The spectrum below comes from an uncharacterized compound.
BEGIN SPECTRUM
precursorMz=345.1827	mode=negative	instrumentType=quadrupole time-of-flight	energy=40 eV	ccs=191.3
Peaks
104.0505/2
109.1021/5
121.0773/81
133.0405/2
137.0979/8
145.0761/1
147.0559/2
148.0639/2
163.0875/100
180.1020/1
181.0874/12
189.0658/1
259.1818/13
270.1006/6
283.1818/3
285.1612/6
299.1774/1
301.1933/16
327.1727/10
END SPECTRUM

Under [M-H]-, neutral M equals 345.1827 + 1.0073 = 346.1900 Da.
39 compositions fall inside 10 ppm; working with C19H26N2O4 (+2.1 ppm; RDBE 8).
Here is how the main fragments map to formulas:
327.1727 C19H23N2O3-, loss of water (H2O)
301.1933 C18H25N2O2-, loss of carbon dioxide (CO2)
259.1818 C16H23N2O-, loss of C3H2O3
181.0874 C10H13O3-, loss of C9H12N2O
163.0875 C9H11N2O-, loss of C10H14O3
137.0979 C9H13O-, loss of C10H12N2O3
121.0773 C7H9N2-, loss of C12H16O4
Suggested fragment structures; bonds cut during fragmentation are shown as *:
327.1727 *C(=O)C1(CC(=O)Nc2ccc(C)c(NC(C)=O)c2)CCCCCC1
301.1933 *C1(CC(=O)Nc2ccc(C)c(NC(C)=O)c2)CCCCCC1
259.1818 *Nc1cc(NC(=O)CC2(*)CCCCCC2)ccc1C
181.0874 *C(=O)CC1(C(=O)O)CCCCCC1
Structure: O=C(CC1(C(=O)O)CCCCCC1)Nc1ccc(C)c(NC(C)=O)c1 (C19H26N2O4).
